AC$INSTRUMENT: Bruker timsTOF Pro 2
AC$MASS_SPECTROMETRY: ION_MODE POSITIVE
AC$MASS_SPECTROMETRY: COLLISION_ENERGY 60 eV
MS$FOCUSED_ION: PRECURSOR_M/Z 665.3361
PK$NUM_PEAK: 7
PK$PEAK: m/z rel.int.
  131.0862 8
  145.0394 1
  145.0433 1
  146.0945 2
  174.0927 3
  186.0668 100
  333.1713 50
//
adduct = [2M+H]+
formula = C20H20N4O
smiles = Cc1c(C(=O)N2Cc3ccccc3CC2C)cnn1-c1ccccn1
